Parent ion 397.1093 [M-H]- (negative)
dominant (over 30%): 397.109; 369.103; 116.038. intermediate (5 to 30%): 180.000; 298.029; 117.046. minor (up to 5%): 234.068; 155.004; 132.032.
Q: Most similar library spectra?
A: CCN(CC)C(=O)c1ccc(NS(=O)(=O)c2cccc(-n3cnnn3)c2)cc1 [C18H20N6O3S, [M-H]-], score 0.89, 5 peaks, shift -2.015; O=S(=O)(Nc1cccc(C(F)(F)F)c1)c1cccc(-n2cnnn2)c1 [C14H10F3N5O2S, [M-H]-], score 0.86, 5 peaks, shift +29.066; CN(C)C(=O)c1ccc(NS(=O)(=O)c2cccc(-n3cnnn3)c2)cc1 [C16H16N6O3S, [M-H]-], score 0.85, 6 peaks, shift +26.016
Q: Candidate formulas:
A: C18H18N6O3S (+1.2 ppm), C10H19F5N6O3S (+1.6 ppm), C15H24F2N2O4S2 (+5.1 ppm), C19H19N4O4P (+5.5 ppm); 185 CHNOPSFCl formulas within 10 ppm
Q: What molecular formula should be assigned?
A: C18H18N6O3S
Q: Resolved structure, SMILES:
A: c1ccc(-n2cnnn2)cc1S(=O)(=O)Nc1ccccc1C(=O)N1CCCC1
Q: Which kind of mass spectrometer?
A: Bruker timsTOF Pro 2
Q: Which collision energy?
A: 20 eV
Q: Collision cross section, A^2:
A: 187.9
